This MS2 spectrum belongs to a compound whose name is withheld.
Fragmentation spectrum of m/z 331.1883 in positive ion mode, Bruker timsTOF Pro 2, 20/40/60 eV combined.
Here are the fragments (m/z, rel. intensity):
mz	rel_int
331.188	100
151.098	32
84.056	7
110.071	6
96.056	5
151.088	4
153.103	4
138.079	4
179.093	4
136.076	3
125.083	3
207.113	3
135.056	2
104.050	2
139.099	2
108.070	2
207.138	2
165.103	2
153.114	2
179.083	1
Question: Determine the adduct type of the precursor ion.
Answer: [M+H]+
Question: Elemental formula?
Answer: C16H22N6O2
Question: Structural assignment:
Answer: CCc1nc(OC)ccc1NC(=O)C1Cn2c(C)nnc2CN1C
